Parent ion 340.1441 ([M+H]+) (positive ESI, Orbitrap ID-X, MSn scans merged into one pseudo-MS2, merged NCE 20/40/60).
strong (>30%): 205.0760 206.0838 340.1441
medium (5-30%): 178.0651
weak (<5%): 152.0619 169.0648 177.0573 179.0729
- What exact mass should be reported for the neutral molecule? 339.1372
- Anyone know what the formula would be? C22H17N3O
- MS2 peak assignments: 206.0838 C14H10N2+; 205.0760 C14H9N2+
- Degrees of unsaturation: 16
- Predicted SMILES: Cc1cccc(NC(=O)c2cc(-c3ccncc3)nc3ccccc23)c1
